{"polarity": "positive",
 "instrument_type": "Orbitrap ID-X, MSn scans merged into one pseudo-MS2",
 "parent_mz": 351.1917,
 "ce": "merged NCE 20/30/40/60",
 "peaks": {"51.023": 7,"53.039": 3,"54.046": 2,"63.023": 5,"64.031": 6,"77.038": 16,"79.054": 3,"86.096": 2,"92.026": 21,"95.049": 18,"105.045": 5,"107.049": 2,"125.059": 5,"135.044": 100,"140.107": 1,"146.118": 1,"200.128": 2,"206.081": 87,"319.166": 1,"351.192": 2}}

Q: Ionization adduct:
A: [M+H]+
Q: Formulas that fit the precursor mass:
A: C24H24F2 (-0.5 ppm), C14H22F4N6 (+0.6 ppm), C18H32ClFOS (-0.6 ppm), C18H26N2O5 (+0.7 ppm); 21 CHNOPSFCl formulas within 5 ppm
Q: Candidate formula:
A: C18H26N2O5
Q: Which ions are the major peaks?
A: 206.081 C11H12NO3+, 135.044 C8H7O2+, 95.049 C6H7O+, 92.026 C6H4O+, 77.038 C6H5+
Q: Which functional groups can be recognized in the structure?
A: ester; amide; methoxy; benzene ring
Q: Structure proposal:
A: COC(=O)C(CC(C)C)NC(=O)CCNC(=O)c1ccc(OC)cc1
